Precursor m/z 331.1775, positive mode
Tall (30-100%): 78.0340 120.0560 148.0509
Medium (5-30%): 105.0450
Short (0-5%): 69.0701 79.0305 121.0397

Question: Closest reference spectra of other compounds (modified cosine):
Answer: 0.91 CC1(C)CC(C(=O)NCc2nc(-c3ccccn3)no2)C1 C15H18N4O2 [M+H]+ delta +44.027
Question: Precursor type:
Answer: [M+H]+
Question: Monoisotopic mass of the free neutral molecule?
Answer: 330.1692
Question: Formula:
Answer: C17H22N4O3
Question: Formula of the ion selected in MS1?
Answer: C17H23N4O3+
Question: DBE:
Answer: 9
Question: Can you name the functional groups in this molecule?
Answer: amide, pyridine
Question: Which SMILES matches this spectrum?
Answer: CCC(OC1CCCC1)C(=O)NCc1nc(-c2ccccn2)no1
Question: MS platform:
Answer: Bruker timsTOF Pro 2
Question: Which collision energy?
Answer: 60 eV
Question: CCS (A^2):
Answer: 188.4
